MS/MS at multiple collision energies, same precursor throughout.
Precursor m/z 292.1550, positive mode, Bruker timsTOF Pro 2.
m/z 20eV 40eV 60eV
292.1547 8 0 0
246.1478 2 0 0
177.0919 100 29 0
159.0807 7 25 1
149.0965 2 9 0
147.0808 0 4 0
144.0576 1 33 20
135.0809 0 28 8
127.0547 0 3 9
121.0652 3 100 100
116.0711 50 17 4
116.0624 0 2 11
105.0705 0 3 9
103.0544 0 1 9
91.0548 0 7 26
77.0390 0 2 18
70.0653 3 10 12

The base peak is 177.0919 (C11H13O2+) when the collision energy is low and 121.0652 (C8H9O+) when it is high.
Q: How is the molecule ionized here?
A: [M+H]+
Q: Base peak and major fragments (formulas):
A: 177.0919 C11H13O2+; 159.0807 C11H11O+; 144.0576 C10H8O+; 135.0809 C9H11O+; 121.0652 C8H9O+; 116.0711 C5H10NO2+; 116.0624 C9H8+; 91.0548 C7H7+
Q: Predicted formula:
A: C16H21NO4
Q: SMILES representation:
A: COc1ccc(CCCC(=O)N2CCCC2C(=O)O)cc1
